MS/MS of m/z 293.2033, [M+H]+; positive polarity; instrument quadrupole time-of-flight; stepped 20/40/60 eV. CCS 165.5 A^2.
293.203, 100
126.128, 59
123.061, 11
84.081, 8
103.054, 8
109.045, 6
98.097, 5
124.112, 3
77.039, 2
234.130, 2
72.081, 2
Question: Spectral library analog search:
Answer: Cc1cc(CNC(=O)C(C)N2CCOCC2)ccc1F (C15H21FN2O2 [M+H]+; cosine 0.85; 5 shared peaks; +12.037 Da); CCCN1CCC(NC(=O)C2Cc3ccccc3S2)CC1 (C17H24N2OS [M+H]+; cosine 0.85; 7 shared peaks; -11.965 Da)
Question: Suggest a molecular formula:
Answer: C17H25FN2O
Question: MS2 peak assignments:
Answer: 126.128 C8H16N+; 123.061 C8H8F+; 84.081 C5H10N+
Question: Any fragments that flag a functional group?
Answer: 109.045 = fluorobenzyl, 84.081 = tetrahydropyridinium (piperidine type), 77.039 = phenyl
Question: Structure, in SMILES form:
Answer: CCCN1CCC(NC(=O)CCc2ccccc2F)CC1
